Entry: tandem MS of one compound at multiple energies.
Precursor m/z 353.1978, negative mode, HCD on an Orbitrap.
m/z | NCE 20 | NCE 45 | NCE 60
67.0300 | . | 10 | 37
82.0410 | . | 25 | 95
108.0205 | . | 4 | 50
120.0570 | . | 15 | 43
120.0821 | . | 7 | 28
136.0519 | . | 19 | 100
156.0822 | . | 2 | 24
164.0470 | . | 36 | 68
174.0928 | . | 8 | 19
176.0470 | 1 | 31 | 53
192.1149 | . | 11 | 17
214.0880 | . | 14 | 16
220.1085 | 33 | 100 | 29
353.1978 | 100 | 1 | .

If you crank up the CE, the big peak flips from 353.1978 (C20H25N4O2-) to 136.0519 (C6H6N3O-).
{"adduct": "[M-H]-", "fragments": "220.1085 C11H14N3O2-, 214.0880 C13H12NO2-, 192.1149 C10H14N3O-, 176.0470 C8H6N3O2-, 174.0928 C11H12NO-, 164.0470 C7H6N3O2-, 156.0822 C11H10N-, 136.0519 C6H6N3O-", "formula": "C20H26N4O2", "smiles": "Cc1cccc(N2CC(C(=O)Nc3ccnn3C(C)(C)C)CC2=O)c1C"}
